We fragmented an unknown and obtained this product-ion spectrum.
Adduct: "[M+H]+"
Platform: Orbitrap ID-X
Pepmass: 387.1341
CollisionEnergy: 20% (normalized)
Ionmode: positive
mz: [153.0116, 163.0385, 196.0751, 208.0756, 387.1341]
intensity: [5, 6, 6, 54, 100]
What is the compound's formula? C23H18N2O4
Which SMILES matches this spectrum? O=C(NCc1ccc(-c2nc3ccccc3o2)cc1)c1ccc2c(c1)OCCO2
